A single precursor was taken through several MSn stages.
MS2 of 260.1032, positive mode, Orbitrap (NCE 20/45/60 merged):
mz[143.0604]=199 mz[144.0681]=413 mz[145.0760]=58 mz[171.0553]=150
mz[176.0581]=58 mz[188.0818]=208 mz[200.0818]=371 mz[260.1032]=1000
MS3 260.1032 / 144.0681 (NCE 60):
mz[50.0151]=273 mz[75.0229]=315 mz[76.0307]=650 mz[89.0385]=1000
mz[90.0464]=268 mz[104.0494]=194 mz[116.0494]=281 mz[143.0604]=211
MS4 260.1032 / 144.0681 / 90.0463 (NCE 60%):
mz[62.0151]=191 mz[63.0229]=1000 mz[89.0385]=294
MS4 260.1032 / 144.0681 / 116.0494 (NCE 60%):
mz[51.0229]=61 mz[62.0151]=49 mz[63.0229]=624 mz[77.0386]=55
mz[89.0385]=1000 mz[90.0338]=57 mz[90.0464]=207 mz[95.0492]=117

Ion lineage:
C13H14N3O3+, minus C4H6NO3 gives C9H8N2+, minus C2H2N2 gives C7H6+
C13H14N3O3+, minus C4H6NO3 gives C9H8N2+, minus CH2N gives C8H6N+
adduct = [M+H]+
formula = C13H13N3O3
smiles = O=C(O)CCNC(=O)c1cccc(-n2ccnc2)c1
